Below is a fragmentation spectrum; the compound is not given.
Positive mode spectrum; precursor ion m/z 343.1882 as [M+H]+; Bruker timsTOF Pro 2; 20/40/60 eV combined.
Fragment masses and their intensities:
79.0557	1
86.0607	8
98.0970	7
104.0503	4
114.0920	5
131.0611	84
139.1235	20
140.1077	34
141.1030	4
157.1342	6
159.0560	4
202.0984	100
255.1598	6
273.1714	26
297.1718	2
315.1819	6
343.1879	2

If [M+H]+ is correct, the neutral compound is 343.1882 - 1.0073 = 342.1809 Da.
My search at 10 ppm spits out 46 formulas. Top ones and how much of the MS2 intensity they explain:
C17H22N6O2 +1.5 ppm, 100%
C14H23FN6O3 -1.9 ppm, 67%
C12H23ClN10 +4.0 ppm, 79%
C10H27N6O5P +8.4 ppm, 71%
C15H21F3N6 +8.6 ppm, 78%
Checked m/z 140.1077 again - fits C8H14NO+ under C17H22N6O2, nothing fits under C12H23ClN10.
C17H22N6O2 is favoured by the fragmentation data (+1.5 ppm; RDBE 10).
Explaining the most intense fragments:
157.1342 C8H17N2O+, loss of C9H6N4O
141.1030 C7H13N2O+, loss of C10H10N4O
140.1077 C8H14NO+, loss of C9H9N5O
139.1235 C8H15N2+, loss of C9H8N4O2
114.0920 C6H12NO+, loss of C11H11N5O
104.0503 C7H6N+, loss of C10H17N5O2
98.0970 C6H12N+, loss of C11H11N5O2
86.0607 C4H8NO+, loss of C13H15N5O
Best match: 1-(4-acetyl-2,2-dimethylpiperazin-1-yl)-2-[4-(1H-1,2,3,4-tetrazol-1-yl)phenyl]ethan-1-one (C17H22N6O2), SMILES CC(=O)N1CCN(C(=O)Cc2ccc(-n3cnnn3)cc2)C(C)(C)C1
